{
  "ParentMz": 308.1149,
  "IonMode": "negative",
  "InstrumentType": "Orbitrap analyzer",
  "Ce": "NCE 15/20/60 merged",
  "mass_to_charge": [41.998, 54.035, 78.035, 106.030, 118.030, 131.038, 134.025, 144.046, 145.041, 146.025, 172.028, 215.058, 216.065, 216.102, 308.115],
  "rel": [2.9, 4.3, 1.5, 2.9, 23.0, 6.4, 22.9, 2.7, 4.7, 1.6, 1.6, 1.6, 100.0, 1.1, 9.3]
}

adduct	[M-H]-
formula	C16H15N5O2
smiles	Cn1nncc1C(=O)Nc1ccc(OCc2ccncc2)cc1
